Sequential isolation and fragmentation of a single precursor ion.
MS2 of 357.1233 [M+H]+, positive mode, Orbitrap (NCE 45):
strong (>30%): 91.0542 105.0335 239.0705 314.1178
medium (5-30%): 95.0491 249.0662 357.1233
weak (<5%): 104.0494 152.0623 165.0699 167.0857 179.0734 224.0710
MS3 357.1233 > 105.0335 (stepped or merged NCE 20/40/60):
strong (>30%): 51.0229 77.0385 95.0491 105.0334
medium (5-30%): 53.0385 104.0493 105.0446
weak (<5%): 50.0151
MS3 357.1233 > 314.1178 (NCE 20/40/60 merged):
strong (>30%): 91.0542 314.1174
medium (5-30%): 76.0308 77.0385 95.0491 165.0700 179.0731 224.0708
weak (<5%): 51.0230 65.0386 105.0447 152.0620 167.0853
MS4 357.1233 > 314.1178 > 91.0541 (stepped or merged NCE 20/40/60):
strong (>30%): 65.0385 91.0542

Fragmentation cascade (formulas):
C22H17N2O3+ -(C15H12N2O2)-> C7H5O+
C22H17N2O3+ -(CHNO)-> C21H16NO2+ -(C14H9NO2)-> C7H7+
formula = C22H16N2O3
smiles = O=C(OCc1ccccc1)c1cccc(-c2nnc(-c3ccccc3)o2)c1
